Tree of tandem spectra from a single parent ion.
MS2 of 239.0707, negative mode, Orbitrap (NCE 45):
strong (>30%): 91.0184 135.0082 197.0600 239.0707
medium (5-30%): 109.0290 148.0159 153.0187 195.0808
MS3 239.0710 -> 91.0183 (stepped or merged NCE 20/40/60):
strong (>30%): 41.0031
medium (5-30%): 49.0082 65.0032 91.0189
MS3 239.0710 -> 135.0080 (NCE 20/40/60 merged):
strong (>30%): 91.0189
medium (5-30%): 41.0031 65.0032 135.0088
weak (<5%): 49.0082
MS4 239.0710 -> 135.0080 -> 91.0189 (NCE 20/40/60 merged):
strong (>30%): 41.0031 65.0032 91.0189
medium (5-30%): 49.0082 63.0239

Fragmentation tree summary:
C15H11O3- -(C9H8O2)-> C6H3O-
C15H11O3- -(C8H8)-> C7H3O3- -(CO2)-> C6H3O-
1. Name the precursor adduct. [M-H]-
2. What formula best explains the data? C15H12O3
3. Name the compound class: Flavonoids
4. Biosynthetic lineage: Shikimates and Phenylpropanoids / Flavonoids / Flavanones
5. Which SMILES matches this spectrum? O=C1CC(c2ccccc2)Oc2cc(O)ccc21
6. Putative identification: 7-hydroxyflavanone
